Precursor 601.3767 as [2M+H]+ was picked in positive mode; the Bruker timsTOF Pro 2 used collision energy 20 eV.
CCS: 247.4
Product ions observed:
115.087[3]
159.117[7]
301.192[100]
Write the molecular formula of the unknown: C18H24N2O2
Name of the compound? 1-[1-(3,5-dimethylphenyl)cyclobutanecarbonyl]-1,4-diazepan-5-one
Canonical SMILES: Cc1cc(C)cc(C2(C(=O)N3CCNC(=O)CC3)CCC2)c1
